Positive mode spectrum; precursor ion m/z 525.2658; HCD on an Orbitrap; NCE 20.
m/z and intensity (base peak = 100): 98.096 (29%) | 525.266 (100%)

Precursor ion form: [M+H]+. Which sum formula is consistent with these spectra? C27H36N6O3S. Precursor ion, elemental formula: C27H37N6O3S+. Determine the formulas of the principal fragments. 98.096 C6H12N+. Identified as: Fedratinib. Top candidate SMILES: Cc1cnc(Nc2ccc(OCCN3CCCC3)cc2)nc1Nc1cccc(S(=O)(=O)NC(C)(C)C)c1.
